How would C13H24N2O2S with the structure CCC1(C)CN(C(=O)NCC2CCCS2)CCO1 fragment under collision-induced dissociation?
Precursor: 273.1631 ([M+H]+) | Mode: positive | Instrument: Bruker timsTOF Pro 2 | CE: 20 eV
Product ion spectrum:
{"mz_array": [87.0811, 88.0395, 101.0424, 128.1081, 130.1233, 144.0479, 156.1025, 205.1009, 273.1639],
 "intensity_array": [5, 2, 85, 6, 99, 4, 37, 3, 100]}
CCS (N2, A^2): 163.2
